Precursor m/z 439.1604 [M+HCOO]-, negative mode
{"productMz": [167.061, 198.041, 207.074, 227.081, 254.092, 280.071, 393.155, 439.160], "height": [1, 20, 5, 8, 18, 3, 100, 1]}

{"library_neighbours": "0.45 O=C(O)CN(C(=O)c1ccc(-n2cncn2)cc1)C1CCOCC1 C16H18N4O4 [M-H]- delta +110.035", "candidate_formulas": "C19H21F3N4O2 (+1.4 ppm), C14H24F2N6O3S (+5.9 ppm), C13H26ClF3N4O4 (+6.9 ppm); 119 CHNOPSFCl formulas within 10 ppm", "formula": "C19H21F3N4O2", "fragments": "393.155 C19H20F3N4O2-, 280.071 C13H9F3N3O-, 254.092 C12H11F3N3-, 227.081 C11H10F3N2-, 207.074 C11H9F2N2-", "smiles": "CCc1c(NC(=O)NCC23CC(CO2)C3)cnn1-c1cccc(C(F)(F)F)c1", "name": "1-{5-ethyl-1-[3-(trifluoromethyl)phenyl]-1H-pyrazol-4-yl}-3-({2-oxabicyclo[2.1.1]hexan-1-yl}methyl)urea", "instrument": "Bruker timsTOF Pro 2", "collision_energy": "20/40/60 eV combined", "ccs": "207.8"}
